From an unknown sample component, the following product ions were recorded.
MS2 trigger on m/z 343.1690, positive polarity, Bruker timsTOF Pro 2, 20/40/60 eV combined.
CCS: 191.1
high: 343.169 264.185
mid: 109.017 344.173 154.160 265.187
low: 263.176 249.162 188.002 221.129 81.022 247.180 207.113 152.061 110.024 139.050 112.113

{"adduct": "[M+H]+", "neutral_mass": "342.1613", "precursor_ion": "C16H27N2O4S+", "fragments": "264.185 C15H24N2O2+; 154.160 C10H20N+; 109.017 C5H3NO2+", "formula": "C16H26N2O4S", "rdbe": "5", "groups": "amide, piperidine", "smiles": "CC(C)CCC1CCN(C(=O)c2coc(CS(C)(=O)=O)n2)CC1"}
